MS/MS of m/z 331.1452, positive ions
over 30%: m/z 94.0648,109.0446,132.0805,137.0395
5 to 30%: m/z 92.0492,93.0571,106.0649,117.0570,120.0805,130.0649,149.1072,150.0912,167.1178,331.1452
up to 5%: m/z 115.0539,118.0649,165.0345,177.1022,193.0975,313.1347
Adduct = [M+H]+
Candidate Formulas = C18H19FN2O3 (-0.1 ppm), C19H23O3P (-1.7 ppm), C13H20ClFN6O (+2.4 ppm), C11H16F2N8O2 (+4.5 ppm), C10H26N4O4S2 (-4.9 ppm); 29 CHNOPSFCl formulas within 5 ppm
Formula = C18H19FN2O3
Fragments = 137.0395 C8H6FO+, 132.0805 C9H10N+, 120.0805 C8H10N+, 109.0446 C7H6F+, 94.0648 C6H8N+
Diagnostic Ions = 109.0446 = fluorobenzyl
Groups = amide, alcohol, benzene ring, pyridine, aryl fluoride
Smiles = O=C(NCC(CO)Cc1cccnc1)C1Cc2cc(F)ccc2O1
Instrument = Orbitrap ID-X
Collision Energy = 45% (normalized)
